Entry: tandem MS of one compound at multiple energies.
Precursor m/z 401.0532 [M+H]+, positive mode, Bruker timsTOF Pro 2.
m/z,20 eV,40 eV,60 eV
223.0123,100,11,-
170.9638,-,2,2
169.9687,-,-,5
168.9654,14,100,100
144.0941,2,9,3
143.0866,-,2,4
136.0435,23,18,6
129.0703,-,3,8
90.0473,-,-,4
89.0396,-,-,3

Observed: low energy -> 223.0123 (C11H12Br+) base peak; high energy -> 168.9654 (C7H6Br+) base peak.
Question: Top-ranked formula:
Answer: C16H21BrN2O3S
Question: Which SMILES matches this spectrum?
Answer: O=C(NC1CCS(=O)(=O)C1)NC(c1ccc(Br)cc1)C1CCC1
